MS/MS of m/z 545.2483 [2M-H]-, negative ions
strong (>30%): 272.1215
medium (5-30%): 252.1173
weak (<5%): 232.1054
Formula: C12H17F2N3O2
Instrument: Bruker timsTOF Pro 2
Collision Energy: 20 eV
Ccs: 222.5
